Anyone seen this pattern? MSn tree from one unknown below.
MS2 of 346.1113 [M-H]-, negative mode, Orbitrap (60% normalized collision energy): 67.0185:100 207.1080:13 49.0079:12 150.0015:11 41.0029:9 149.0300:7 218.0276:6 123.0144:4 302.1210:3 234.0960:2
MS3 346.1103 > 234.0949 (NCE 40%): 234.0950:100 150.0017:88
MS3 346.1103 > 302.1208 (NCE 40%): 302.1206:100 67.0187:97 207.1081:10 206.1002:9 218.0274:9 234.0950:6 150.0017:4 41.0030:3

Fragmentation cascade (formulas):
C18H20NO4S- -(C5H4O3)-> C13H16NOS-
C18H20NO4S- -(CO2)-> C17H20NO2S-
{"formula": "C18H21NO4S", "smiles": "CC(C)(C)C1CCc2c(sc(NC(=O)c3ccco3)c2C(=O)O)C1", "name": "CaCCinh-A01"}
